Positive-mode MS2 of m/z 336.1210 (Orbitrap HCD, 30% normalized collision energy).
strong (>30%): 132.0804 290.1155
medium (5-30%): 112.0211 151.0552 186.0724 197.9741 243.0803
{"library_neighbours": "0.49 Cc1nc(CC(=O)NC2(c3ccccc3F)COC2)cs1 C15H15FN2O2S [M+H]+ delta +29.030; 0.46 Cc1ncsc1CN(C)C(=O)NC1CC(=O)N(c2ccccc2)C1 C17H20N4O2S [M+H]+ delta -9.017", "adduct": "[M+H]+", "neutral_mass": "335.1133", "candidate_formulas": "C18H16F3NO2 (+1.2 ppm), C16H13N7O2 (+1.9 ppm), C21H18FNS (-2.0 ppm), C15H23ClFNO2S (+4.5 ppm); 38 CHNOPSFCl formulas within 5 ppm", "formula": "C18H16F3NO2", "smiles": "O=C(C(O)c1cccc(C(F)(F)F)c1)N1CCc2ccccc2C1"}
